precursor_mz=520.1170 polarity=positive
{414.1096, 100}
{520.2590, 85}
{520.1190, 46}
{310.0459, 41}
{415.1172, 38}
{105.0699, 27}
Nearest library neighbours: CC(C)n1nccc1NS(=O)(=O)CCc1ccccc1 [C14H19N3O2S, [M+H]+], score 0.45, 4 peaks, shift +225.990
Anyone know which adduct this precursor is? [M+H]+
What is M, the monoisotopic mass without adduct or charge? 519.1093
Formula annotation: C29H26ClNO2S2
Peak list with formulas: 310.0459 C18H13ClNS+, 105.0699 C8H9+
Instrument: Orbitrap ID-X
CE: NCE 20
